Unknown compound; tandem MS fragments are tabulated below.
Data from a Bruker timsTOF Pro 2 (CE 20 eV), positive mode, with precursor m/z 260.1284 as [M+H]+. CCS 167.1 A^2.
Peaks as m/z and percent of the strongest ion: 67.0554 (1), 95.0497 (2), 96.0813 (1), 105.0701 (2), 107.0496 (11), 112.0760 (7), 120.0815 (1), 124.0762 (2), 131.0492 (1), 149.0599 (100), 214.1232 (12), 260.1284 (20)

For [M+H]+ the neutral molecule weighs 260.1284 - 1.0073 = 259.1211.
Mass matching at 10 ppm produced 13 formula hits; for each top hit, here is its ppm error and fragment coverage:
C6H19FN5O3P +0.7 ppm, 91%
C15H17NO3 +1.1 ppm, 99%
C9H18N5O2P +5.1 ppm, 99%
C8H14FN7O2 +7.0 ppm, 91%
Coverage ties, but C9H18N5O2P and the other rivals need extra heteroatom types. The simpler C15H17NO3 is right (+1.1 ppm; RDBE 8).
How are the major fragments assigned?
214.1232 C14H16NO+, loss of formic acid (or H2O + CO) (CH2O2)
149.0599 C9H9O2+, loss of C6H9NO
112.0760 C6H10NO+, loss of C9H8O2
107.0496 C7H7O+, loss of C8H11NO2
So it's C1=CCC(C(=O)NCc2ccc(CC(=O)O)cc2)C1, which fits C15H17NO3.
